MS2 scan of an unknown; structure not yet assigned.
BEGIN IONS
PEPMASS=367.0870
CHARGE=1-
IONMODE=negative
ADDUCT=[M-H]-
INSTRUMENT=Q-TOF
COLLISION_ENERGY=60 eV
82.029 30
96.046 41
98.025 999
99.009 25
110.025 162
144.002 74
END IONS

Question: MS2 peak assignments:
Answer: 144.002 C6H4ClFN-, 110.025 C5H4NO2-, 98.025 C4H4NO2-, 96.046 C5H6NO-
Question: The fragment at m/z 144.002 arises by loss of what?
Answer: C11H13NO4
Question: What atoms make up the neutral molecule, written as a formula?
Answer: C17H18ClFN2O4
Question: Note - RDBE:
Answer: 9
Question: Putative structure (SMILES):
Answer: O=C(O)CC1CC(NC(=O)C2CC(=O)N(c3ccc(Cl)c(F)c3)C2)C1
